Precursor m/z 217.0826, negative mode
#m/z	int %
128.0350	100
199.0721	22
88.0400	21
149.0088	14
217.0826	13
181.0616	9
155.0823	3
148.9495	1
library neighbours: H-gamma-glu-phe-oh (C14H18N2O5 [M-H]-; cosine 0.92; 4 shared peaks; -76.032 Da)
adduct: [M-H]-
candidate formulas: C11H19ClS (+1.3 ppm), C8H14N2O5 (-1.8 ppm), C14H12F2 (-3.8 ppm); 4 CHNOPSFCl formulas within 5 ppm
formula: C8H14N2O5
fragments: 199.0721 C8H11N2O4-, 181.0616 C8H9N2O3-, 155.0823 C7H11N2O2-, 128.0350 C5H6NO3-, 88.0400 C3H6NO2-
neutral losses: H2O (water) to 199.0721; H4O2 (two waters) to 181.0616; C5H7NO3 (pyroglutamic acid) to 88.0400
class: Amino acids, peptides, and analogues
name: Gamma-Glutamylalanine
smiles: CC(NC(=O)CCC(N)C(=O)O)C(=O)O
instrument: Orbitrap ID-X
collision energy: 15% (normalized)
